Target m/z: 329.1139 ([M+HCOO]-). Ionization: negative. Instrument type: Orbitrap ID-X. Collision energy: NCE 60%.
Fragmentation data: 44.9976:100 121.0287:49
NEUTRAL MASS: 284.1161
FORMULA: C16H16N2O3
FRAGMENTS: 44.9976 CHO2-
SMILES: O=C(NCCCOC(=O)c1ccccc1)c1ccncc1
